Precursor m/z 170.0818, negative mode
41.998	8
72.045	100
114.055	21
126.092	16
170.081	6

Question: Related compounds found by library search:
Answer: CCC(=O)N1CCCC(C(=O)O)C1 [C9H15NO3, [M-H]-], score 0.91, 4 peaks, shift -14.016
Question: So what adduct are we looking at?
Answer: [M-H]-
Question: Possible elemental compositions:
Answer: C8H13NO3 (-2.7 ppm)
Question: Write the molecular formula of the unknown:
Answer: C8H13NO3
Question: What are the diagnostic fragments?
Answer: 41.998 = cyanate
Question: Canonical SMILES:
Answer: C(C)C(=O)N1CCC(C(=O)O)C1
Question: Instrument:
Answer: Orbitrap ID-X
Question: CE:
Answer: NCE 30%
